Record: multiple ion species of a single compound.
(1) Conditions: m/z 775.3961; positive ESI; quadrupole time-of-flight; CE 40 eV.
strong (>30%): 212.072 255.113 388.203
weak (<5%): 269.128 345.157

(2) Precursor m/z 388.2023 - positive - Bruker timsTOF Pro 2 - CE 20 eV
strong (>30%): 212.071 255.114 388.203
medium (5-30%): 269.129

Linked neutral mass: 387.1944 from 775.3961 as [2M+H]+, 387.1950 from 388.2023 as [M+H]+
{"formula": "C24H25N3O2", "fragments": "from the [M+H]+ precursor, 269.129 C16H17N2O2+, 255.114 C15H15N2O2+, 212.071 C13H10NO2+", "smiles": "c1ccccc1C1CN(C)CCN1C(=O)c1ccc(Oc2cc(C)ccn2)cc1"}
